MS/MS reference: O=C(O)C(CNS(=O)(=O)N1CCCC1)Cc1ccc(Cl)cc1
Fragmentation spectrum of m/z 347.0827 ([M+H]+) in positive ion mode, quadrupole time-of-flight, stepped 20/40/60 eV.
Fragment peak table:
above 30% of base peak: 163.054 70.066 [C4H8N+] 134.028 [C4H8NO2S+] 329.073 [C14H18ClN2O3S+]
5-30%: 116.062 [C9H8+] 151.054 115.055 [C9H7+] 151.031 [C9H8Cl+] 179.026 [C10H8ClO+] 95.013 152.037
below 5%: 202.074
Collision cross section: 170.1
